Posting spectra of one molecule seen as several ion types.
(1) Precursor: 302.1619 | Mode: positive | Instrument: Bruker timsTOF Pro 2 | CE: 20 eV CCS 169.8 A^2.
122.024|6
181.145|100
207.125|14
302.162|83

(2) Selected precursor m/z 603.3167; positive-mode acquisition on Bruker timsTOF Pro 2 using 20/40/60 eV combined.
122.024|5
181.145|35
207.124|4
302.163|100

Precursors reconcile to 301.1546 from 302.1619 as [M+H]+, 301.1547 from 603.3167 as [2M+H]+.
Question: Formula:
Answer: C15H19N5O2
Question: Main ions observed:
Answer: from the [M+H]+ precursor, 207.125 C10H15N4O+, 181.145 C9H17N4+, 122.024 C6H4NO2+
Question: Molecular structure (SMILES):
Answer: CCn1cnnc1C1CCN(C(=O)c2ccc(O)nc2)CC1
